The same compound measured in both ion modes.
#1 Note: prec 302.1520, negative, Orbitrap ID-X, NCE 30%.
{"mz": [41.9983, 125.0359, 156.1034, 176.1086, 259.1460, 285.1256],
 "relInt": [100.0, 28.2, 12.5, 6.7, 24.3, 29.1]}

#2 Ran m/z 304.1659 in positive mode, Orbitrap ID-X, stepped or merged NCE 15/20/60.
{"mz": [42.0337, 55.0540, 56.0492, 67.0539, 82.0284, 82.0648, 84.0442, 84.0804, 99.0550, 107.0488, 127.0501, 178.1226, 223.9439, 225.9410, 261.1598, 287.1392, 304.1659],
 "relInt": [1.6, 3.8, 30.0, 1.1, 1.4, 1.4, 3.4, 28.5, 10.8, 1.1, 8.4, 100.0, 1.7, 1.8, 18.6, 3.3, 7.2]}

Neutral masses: 303.1593 from 302.1520 as [M-H]-, 303.1586 from 304.1659 as [M+H]+.
1. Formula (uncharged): C16H21N3O3
2. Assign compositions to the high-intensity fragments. from the [M+H]+ precursor, 261.1598 C15H21N2O2+, 178.1226 C11H16NO+, 99.0550 C4H7N2O+, 84.0804 C5H10N+, 56.0492 C3H6N+
3. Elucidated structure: NC(=O)NC1(C(=O)N2CCC(c3ccc(O)cc3)CC2)CC1
